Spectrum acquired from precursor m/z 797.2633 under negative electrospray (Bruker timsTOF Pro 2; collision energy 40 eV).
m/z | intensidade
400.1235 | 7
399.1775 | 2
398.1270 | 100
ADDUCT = [2M-H]-
FORMULA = C21H22ClN3O3
FRAGMENTS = 398.1270 C21H21ClN3O3-
